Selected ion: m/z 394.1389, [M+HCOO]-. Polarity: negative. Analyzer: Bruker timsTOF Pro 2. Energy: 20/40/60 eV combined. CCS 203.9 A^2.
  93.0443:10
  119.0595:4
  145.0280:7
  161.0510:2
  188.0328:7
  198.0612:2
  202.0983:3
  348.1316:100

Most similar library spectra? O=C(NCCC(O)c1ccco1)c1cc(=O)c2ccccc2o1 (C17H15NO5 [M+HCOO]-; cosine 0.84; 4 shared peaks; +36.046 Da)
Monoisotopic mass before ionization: 349.1402
Formula: C18H18F3N3O
Fragment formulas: 348.1316 C18H17F3N3O-, 188.0328 C8H5F3NO-, 145.0280 C7H4F3-, 119.0595 C7H7N2-, 93.0443 C5H5N2-
Moieties: amide, benzene ring, pyridine, piperidine, trifluoromethyl
Report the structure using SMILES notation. O=C(c1ccc(C(F)(F)F)cc1)N1CCC(Nc2cccnc2)CC1
